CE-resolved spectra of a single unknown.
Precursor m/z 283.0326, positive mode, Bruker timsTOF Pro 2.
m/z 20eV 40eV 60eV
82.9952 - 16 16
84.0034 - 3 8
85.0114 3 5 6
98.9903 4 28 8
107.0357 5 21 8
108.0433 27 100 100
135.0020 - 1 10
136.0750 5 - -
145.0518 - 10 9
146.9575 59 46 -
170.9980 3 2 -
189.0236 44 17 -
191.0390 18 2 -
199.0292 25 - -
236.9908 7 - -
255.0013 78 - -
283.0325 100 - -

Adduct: [M+H]+
Formula: C10H10N4O2S2
Smiles: CCn1ncc(C#N)c1NS(=O)(=O)c1cccs1
